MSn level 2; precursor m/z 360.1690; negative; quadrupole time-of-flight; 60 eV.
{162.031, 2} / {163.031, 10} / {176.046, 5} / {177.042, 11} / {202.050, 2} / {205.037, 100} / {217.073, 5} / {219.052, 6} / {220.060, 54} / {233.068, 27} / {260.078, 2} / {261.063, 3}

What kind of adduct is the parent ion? [M-H]-. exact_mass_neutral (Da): 361.1750. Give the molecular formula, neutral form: C17H23N5O4. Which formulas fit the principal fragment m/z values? 233.068 C10H9N4O3-; 219.052 C9H7N4O3-; 217.073 C10H9N4O2-; 205.037 C8H5N4O3-; 177.042 C7H5N4O2-. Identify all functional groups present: amide; pyrimidine. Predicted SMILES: Cn1c(=O)c2nc(CCC(=O)NC3CCCCC3)c(=O)[nH]c2n(C)c1=O.
